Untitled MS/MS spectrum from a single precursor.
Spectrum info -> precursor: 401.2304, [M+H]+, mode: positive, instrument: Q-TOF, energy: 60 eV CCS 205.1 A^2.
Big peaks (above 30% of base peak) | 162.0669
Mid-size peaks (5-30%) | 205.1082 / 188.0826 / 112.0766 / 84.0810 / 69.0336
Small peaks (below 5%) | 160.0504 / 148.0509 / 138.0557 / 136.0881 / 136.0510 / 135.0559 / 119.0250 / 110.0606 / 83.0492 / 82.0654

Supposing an [M+H]+ ion, M works out to 401.2304 - 1.0073 = 400.2231 Da.
75 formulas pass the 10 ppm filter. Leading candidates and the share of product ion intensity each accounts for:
C17H29FN6O4 -0.8 ppm, 98%
C18H33N4O4P -2.0 ppm, 95%
C20H28N6O3 +2.1 ppm, 100%
C14H29N10O2P +4.7 ppm, 100%
Tied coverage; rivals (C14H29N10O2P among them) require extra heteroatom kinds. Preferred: C20H28N6O3, +2.1 ppm, RDBE 10.
Working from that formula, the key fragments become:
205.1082 C10H13N4O+, loss of C10H16N2O2
188.0826 C10H10N3O+, loss of C10H19N3O2
162.0669 C8H8N3O+, loss of C12H21N3O2
138.0557 C7H8NO2+, loss of C13H21N5O
119.0250 C6H3N2O+, loss of C14H26N4O2
112.0766 C6H10NO+, loss of C14H19N5O2
84.0810 C5H10N+, loss of C15H19N5O3
69.0336 C4H5O+, loss of C16H24N6O2
Product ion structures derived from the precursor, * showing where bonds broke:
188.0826 *C(=O)N1CCN(c2ccc(*)cn2)CC1
138.0557 *C(=O)C1CN(C(*)=O)CC1C
119.0250 *C(=O)Nc1ccc(*)nc1
84.0810 *C1CN(*)CC1C
The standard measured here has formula C20H28N6O3 and structure c1(N2CCN(C(=O)C3CC3)CC2)ccc(NC(=O)N2CC(C)C(C(N)=O)C2)cn1.
A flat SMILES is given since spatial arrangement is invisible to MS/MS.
